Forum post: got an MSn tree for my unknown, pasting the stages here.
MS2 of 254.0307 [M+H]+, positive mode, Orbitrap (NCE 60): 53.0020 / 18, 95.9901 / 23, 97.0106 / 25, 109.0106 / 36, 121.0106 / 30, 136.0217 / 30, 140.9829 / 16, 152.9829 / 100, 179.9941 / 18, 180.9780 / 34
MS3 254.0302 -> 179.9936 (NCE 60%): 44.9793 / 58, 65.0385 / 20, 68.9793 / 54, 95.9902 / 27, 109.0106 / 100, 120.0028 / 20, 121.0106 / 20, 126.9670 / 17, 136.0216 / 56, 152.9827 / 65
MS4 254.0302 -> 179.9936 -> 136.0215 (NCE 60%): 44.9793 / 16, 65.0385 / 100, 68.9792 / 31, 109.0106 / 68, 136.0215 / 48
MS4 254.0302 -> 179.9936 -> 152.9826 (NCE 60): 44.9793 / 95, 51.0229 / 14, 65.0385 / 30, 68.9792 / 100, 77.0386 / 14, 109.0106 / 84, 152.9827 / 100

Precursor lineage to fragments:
C11H12NO2S2+ -(C3H6O2)-> C8H6NS2+ -(CS)-> C7H6NS+
C11H12NO2S2+ -(C3H6O2)-> C8H6NS2+ -(CHN)-> C7H5S2+
Anyone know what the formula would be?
C11H11NO2S2
Compound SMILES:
O=C(OCC)c1c(-c2cccs2)csc1N
